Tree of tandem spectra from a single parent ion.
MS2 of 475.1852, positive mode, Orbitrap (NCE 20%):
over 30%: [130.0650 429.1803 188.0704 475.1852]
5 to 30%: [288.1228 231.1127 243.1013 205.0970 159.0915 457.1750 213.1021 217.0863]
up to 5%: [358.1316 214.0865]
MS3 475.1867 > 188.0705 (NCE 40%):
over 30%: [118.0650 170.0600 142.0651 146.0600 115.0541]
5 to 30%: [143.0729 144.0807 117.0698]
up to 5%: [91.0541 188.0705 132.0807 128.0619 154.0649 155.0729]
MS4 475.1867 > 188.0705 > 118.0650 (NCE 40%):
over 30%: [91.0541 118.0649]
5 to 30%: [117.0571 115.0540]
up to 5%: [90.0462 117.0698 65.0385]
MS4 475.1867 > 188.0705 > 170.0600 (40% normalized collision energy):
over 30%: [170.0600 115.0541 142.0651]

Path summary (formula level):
C27H27N2O6+ -(C16H17NO4)-> C11H10NO2+ -(C3H2O2)-> C8H8N+
C27H27N2O6+ -(C16H17NO4)-> C11H10NO2+ -(H2O)-> C11H8NO+
ADDUCT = [M+H]+
FORMULA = C27H26N2O6
CLASS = Organic acids and derivatives > Carboxylic acids and derivatives
SMILES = CC(Oc1ccc2c3c(c(=O)oc2c1)CCCC3)C(=O)NC(Cc1c[nH]c2ccccc12)C(=O)O
